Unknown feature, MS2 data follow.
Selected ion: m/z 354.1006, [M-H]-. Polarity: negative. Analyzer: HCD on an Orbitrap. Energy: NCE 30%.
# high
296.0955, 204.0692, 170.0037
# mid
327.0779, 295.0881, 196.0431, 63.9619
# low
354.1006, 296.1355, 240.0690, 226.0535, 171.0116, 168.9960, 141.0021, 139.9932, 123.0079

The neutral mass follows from [M-H]- as 354.1006 + 1.0073 = 355.1079 Da.
Formula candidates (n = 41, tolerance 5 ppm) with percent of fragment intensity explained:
C11H22ClN5O4S -0.6 ppm, 97%
C14H23F2NO3S2 -2.4 ppm, 99%
C16H21NO6S -3.0 ppm, 98%
Tied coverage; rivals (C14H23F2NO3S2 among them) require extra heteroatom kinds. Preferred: C16H21NO6S, -3.0 ppm, RDBE 7.
Interpretation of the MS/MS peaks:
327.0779 C14H17NO6S-, loss of C2H3
296.0955 C14H18NO4S-, loss of C2H2O2
295.0881 C14H17NO4S-, loss of C2H3O2
240.0690 C11H14NO3S-, loss of C5H6O3
226.0535 C10H12NO3S-, loss of C6H8O3
204.0692 C8H14NO3S-, loss of C8H6O3
196.0431 C9H10NO2S-, loss of C7H10O4
170.0037 C7H6O3S-, loss of C9H14NO3
63.9619 O2S-, loss of C16H20NO4
In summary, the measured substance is COc1cc(C(=O)O)ccc1S(=O)(=O)N(CC1CCOC1)C1CC1, of composition C16H21NO6S.
